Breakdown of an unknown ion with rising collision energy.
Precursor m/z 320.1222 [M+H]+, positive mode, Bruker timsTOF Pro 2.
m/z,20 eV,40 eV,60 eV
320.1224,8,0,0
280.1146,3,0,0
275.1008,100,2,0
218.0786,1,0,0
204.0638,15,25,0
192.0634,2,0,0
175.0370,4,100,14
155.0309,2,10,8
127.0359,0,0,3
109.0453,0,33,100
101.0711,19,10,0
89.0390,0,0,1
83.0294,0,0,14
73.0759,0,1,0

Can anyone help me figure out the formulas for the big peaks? 275.1008 C12H14F3N2O2+; 204.0638 C9H9F3NO+; 175.0370 C8H6F3O+; 101.0711 C4H9N2O+
What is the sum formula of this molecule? C13H16F3N3O3
SMILES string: CN(CC(N)=O)CC(=O)NCc1ccccc1OC(F)(F)F
